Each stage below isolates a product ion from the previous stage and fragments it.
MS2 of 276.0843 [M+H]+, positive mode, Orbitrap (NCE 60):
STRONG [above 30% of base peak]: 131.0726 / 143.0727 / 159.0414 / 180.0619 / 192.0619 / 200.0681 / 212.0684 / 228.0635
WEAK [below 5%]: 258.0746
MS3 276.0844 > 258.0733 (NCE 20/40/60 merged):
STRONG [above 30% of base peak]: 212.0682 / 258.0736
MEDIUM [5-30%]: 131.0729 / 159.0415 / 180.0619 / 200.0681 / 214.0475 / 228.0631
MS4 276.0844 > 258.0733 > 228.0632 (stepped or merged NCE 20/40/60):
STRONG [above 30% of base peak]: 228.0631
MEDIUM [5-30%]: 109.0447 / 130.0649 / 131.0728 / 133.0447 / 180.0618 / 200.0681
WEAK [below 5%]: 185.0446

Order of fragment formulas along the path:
C12H13F3NO3+ -(H2O)-> C12H11F3NO2+ -(CH2O)-> C11H9F3NO+
What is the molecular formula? C12H12F3NO3
What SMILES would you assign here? FC(F)(F)c1ccc(N2CCOCC2)c(C(=O)O)c1
